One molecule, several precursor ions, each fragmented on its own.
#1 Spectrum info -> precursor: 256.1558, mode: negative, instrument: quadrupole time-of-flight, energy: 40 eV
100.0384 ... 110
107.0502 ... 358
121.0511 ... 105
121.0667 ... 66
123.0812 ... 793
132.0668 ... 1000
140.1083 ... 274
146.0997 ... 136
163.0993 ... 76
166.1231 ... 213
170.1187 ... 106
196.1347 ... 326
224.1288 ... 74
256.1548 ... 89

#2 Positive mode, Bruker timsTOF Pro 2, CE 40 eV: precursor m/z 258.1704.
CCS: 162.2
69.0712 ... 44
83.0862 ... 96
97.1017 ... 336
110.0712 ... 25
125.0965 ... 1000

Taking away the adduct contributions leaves 257.1631 from 256.1558 as [M-H]-; 257.1631 from 258.1704 as [M+H]+.
Molecular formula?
C13H23NO4
Can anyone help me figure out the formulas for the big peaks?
from the [M+H]+ precursor, 125.0965 C8H13O+, 97.1017 C7H13+, 83.0862 C6H11+, 69.0712 C5H9+
Structural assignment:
COCCC(NC(=O)C1C(C)(C)C1(C)C)C(=O)O
